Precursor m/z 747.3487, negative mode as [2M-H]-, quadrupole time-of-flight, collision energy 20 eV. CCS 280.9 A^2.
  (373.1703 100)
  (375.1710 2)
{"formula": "C19H26N4O2S", "rdbe": "9"}
